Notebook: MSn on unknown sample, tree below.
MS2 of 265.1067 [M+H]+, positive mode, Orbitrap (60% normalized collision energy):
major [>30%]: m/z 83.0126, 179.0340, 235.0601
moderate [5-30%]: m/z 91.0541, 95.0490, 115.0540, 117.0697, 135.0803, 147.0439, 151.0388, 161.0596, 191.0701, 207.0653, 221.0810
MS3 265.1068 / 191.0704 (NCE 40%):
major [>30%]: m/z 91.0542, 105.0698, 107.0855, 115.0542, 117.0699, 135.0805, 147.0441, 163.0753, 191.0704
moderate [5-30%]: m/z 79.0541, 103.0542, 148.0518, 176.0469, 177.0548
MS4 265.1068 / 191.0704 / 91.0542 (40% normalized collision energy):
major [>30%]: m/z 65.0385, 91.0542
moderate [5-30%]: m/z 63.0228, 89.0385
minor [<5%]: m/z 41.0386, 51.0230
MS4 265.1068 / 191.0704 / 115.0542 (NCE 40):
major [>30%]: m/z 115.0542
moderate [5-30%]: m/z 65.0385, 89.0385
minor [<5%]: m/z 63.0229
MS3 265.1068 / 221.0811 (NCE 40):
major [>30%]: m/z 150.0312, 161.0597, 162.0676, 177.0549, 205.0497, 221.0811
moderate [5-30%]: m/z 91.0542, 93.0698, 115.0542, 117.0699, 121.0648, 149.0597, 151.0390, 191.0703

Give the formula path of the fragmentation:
C14H17O5+, minus C3H6O2 gives C11H11O3+
C14H17O5+, minus C2H4O gives C12H13O4+
- Candidate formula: C14H16O5
- What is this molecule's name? 4,7,8-trimethoxy-3,5-dimethylchromen-2-one
- Propose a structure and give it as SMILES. COc1cc(C)c2c(OC)c(C)c(=O)oc2c1OC
- Documented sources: Leucas inflata, Juniperus sabina
